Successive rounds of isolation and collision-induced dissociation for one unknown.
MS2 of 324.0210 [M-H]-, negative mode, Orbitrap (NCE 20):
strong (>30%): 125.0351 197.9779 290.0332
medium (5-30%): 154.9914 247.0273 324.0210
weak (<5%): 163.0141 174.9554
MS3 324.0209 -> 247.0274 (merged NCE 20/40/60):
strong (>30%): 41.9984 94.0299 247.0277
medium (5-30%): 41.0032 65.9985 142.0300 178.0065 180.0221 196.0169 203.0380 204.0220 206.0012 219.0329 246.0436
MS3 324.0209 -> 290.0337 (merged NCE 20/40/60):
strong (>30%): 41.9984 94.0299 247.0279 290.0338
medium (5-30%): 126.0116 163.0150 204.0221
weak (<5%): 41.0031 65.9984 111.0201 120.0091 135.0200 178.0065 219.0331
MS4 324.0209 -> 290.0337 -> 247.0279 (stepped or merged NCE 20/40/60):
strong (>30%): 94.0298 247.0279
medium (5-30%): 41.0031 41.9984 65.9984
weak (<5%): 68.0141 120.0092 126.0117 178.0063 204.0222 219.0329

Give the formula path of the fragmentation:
C13H11ClN3O3S- -(H2S)-> C13H9ClN3O3- -(CHNO)-> C12H8ClN2O2-
Formula	C13H12ClN3O3S
Smiles	O=C(CSCc1cc(=O)[nH]c(=O)[nH]1)Nc1ccc(Cl)cc1
